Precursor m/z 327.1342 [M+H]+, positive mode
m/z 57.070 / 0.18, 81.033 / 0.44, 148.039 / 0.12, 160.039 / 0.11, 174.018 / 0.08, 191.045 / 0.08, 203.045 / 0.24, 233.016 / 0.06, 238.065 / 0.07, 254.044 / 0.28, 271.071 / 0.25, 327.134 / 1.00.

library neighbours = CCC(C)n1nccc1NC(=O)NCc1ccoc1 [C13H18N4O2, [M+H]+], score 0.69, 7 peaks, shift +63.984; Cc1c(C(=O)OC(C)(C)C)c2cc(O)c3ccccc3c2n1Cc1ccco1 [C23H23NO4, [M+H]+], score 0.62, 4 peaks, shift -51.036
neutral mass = 326.1267
formula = C18H18N2O4
fragments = 271.071 C14H11N2O4+; 254.044 C14H8NO4+; 203.045 C10H7N2O3+; 174.018 C9H4NO3+; 160.039 C9H6NO2+; 148.039 C8H6NO2+; 81.033 C5H5O+; 57.070 C4H9+
groups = amide; imide; benzene ring; furan
smiles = CC(C)CNC(=O)c1ccc2c(c1)C(=O)N(Cc1ccco1)C2=O
instrument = Orbitrap ID-X
collision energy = NCE 20/45/60 merged
